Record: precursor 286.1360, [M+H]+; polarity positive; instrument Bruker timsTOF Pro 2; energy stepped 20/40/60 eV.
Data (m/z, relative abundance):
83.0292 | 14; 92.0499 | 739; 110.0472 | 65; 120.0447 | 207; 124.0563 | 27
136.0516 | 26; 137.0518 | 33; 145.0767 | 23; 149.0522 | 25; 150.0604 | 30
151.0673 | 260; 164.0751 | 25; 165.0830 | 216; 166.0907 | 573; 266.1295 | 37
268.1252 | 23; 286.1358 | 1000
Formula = C16H16FN3O
Smiles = Cc1cccc(C(=O)N2CCN(C)c3cc(F)ccc32)n1
Name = 6-fluoro-4-methyl-1-(6-methylpyridine-2-carbonyl)-1,2,3,4-tetrahydroquinoxaline
